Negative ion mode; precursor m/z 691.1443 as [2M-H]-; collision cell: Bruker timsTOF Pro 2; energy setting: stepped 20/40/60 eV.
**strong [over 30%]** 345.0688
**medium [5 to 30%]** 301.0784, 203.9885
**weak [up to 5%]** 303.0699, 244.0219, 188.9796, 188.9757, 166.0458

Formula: C14H19ClN2O4S
Fragments: 301.0784 C13H18ClN2O2S-, 203.9885 C7H7ClNO2S-
Smiles: Cc1cc(S(=O)(=O)NC2CCN(CC(=O)O)CC2)ccc1Cl
Name: 2-[4-(4-chloro-3-methylbenzenesulfonamido)piperidin-1-yl]acetic acid
